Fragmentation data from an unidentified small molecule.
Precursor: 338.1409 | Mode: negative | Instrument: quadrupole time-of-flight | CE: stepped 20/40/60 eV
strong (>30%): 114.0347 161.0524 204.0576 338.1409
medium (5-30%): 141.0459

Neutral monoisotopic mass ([M-H]-): 338.1409 + 1.0073 = 339.1482 Da
Taking C18H18FN5O from the 45 candidates at 10 ppm (-4.0 ppm error, RDBE 12).
Top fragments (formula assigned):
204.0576 C10H7FN3O-, loss of C8H10N2
161.0524 C9H6FN2-, loss of C9H11N3O
141.0459 C9H5N2-, loss of C9H12FN3O
Annotated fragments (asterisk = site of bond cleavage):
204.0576 *NC(=O)c1ccc(-n2cccn2)c(F)c1
161.0524 *c1ccc(-n2cccn2)c(F)c1
141.0459 *c1ccc(-n2cccn2)c(*)c1
All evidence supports C18H18FN5O with the connectivity C1CCC(NC(=O)c2ccc(-n3cccn3)c(F)c2)c2cnn(C)c21.
